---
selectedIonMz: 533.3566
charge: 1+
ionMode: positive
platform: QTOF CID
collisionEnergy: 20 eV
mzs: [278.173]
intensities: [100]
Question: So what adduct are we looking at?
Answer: [2M+Na]+
Question: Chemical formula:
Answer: C14H25NO3
Question: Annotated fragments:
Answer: 278.173 C14H25NNaO3+
